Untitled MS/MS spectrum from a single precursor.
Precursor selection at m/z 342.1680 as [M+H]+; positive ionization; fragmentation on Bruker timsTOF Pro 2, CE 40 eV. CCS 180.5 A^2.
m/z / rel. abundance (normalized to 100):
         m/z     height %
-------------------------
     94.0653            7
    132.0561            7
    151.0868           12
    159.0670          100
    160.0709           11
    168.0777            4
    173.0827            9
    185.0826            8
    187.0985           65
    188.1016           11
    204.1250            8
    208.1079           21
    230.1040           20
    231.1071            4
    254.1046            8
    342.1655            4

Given [M+H]+, one obtains M = 342.1680 - 1.0073 = 341.1607 Da.
formula_candidates=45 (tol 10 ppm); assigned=C16H19N7O2; error=+2.1 ppm; rdbe=11
So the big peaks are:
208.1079 C10H14N3O2+, loss of C6H6N4
187.0985 C10H11N4+, loss of C6H9N3O2
185.0826 C10H9N4+, loss of C6H11N3O2
173.0827 C9H9N4+, loss of C7H11N3O2
159.0670 C8H7N4+, loss of C8H13N3O2
Observed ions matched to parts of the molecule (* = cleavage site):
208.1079 *C1CCN(c2cc(=O)n(C)c(=O)n2C)C1
187.0985 *CCC(C*)Nc1ncnn2cccc12
185.0826 *CCC(C*)Nc1ncnn2cccc12
In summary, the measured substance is Cn1c(N2CCC(Nc3ncnn4cccc34)C2)cc(=O)n(C)c1=O, of composition C16H19N7O2.
